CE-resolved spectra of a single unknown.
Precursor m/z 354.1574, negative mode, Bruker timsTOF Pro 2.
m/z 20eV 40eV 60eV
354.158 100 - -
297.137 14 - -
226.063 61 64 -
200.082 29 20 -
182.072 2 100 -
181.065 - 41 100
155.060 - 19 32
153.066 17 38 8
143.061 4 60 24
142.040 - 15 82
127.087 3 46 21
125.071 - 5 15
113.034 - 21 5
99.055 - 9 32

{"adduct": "[M-H]-", "fragments": "297.137 C16H17N4O2-; 226.063 C12H8N3O2-; 200.082 C11H10N3O-; 182.072 C11H8N3-; 155.060 C10H7N2-; 153.066 C7H9N2O2-; 143.061 C9H7N2-; 142.040 C8H4N3-", "formula": "C18H21N5O3", "smiles": "CNC(=O)C1CCCN1C(=O)CNC(=O)c1cc(-n2cccc2)ccn1"}
